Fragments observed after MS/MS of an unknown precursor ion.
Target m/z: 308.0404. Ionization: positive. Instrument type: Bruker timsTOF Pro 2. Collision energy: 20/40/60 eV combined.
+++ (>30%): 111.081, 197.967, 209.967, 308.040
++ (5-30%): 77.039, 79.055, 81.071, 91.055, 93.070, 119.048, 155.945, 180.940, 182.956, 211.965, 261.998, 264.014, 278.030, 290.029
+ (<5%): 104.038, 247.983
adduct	[M+H]+
formula	C13H14BrN3O
groups	aniline nitrogen; nitrile; pyridine; aryl bromide
smiles	C12(CCOCC1)CC2Nc1ncc(Br)cc1C#N
